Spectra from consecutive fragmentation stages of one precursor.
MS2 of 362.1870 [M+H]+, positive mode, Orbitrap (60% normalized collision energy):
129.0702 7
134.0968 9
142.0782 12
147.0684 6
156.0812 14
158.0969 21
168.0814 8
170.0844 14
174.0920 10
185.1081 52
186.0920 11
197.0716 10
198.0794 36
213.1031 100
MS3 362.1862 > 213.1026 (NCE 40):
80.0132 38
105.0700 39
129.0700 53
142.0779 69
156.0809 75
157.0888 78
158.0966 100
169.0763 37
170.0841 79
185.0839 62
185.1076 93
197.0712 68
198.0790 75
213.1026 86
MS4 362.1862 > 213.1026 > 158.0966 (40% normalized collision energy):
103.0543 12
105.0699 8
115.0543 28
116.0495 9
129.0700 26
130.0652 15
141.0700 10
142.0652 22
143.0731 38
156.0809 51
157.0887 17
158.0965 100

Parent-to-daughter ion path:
C22H24N3O2+ -(C9H11NO)-> C13H13N2O+ -(C2HNO)-> C11H12N+
Based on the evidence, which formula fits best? C22H23N3O2
Top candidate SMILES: CCN(C(=O)Cn1nc(-c2ccc(C)c(C)c2)ccc1=O)c1ccccc1
